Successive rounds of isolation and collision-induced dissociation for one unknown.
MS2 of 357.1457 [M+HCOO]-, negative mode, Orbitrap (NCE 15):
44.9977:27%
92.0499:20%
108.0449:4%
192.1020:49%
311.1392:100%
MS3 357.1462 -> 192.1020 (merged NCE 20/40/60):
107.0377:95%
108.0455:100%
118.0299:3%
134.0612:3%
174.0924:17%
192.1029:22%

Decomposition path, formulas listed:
C19H21N2O5- -(C8H7NO3)-> C11H14NO2-
{"formula": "C18H20N2O3", "smiles": "O=C(Nc1ccccc1)Nc1ccccc1OCC1CCCO1"}
